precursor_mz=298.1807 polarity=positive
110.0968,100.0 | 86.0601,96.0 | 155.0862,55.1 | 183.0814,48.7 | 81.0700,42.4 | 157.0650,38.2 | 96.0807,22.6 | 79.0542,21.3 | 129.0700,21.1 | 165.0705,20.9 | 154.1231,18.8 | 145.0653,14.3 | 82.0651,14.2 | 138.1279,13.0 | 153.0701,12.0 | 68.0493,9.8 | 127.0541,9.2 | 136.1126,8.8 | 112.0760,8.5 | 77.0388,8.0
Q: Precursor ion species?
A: [M+H]+
Q: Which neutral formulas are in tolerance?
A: C10H25FN5O2P (+1.5 ppm), C19H23NO2 (+1.8 ppm), C16H24FNO3 (-2.0 ppm), C12H20FN7O (+7.0 ppm); 19 CHNOPSFCl formulas within 10 ppm
Q: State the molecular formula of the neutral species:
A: C19H23NO2
Q: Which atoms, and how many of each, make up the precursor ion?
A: C19H24NO2+
Q: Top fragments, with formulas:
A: 183.0814 C13H11O+; 155.0862 C12H11+; 110.0968 C7H12N+; 86.0601 C4H8NO+; 81.0700 C6H9+
Q: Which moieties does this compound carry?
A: alcohol; tertiary amine; benzene ring; piperidine
Q: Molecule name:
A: 1-{3-azabicyclo[4.1.0]heptan-3-yl}-3-(naphthalen-1-yloxy)propan-2-ol
Q: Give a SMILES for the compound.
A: OC(COc1cccc2ccccc12)CN1CCC2CC2C1
Q: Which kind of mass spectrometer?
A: Bruker timsTOF Pro 2
Q: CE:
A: 40 eV
Q: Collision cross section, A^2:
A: 169.3
